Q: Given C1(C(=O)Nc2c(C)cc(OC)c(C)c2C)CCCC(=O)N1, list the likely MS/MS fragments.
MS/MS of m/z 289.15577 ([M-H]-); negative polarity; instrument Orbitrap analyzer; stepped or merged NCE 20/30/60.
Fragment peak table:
148.07619 | 54 (C9H10NO-)
176.07099 | 100 (C10H10NO2-)
256.12116 | 3 (C15H16N2O2-)
274.13163 | 39 (C15H18N2O3-)
289.15527 | 97 (C16H21N2O3-)
